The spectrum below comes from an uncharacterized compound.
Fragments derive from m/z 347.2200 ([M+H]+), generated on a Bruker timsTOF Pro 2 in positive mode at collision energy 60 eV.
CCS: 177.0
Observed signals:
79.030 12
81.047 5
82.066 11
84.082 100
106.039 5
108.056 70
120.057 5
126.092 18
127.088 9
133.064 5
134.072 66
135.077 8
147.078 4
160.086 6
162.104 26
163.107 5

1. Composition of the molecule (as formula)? C17H26N6O2
2. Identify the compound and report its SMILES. CC(=O)NC1CCCN(C(=O)NC2CCN(c3ncccn3)CC2)C1
